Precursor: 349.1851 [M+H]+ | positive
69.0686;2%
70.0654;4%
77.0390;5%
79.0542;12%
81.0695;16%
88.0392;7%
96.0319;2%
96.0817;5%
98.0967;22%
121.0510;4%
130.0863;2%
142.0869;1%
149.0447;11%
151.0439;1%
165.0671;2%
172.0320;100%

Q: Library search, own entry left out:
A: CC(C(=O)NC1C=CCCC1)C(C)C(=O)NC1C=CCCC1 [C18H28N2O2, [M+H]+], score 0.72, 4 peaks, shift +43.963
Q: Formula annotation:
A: C15H23F3N4O2
Q: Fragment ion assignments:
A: 172.0320 C6H4F2N3O+; 149.0447 C6H5N4O+; 121.0510 C5H5N4+; 98.0967 C6H12N+; 96.0817 C6H10N+; 81.0695 C6H9+; 79.0542 C6H7+; 77.0390 C6H5+
Q: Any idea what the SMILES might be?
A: n1c(C(F)(F)F)c(NC(=O)N2CCCC(OCCC)CC2)cn1C
Q: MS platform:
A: Bruker timsTOF Pro 2
Q: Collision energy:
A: 60 eV
Q: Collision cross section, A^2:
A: 175.5
